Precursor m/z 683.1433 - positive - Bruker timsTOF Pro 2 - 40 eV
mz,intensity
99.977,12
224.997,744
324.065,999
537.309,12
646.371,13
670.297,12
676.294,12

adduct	[2M+H]+
formula	C13H15N3O6S
fragments	324.065 C13H14N3O5S+
smiles	CC(CNS(=O)(=O)c1ccc2[nH]c(=O)[nH]c(=O)c2c1)CC(=O)O
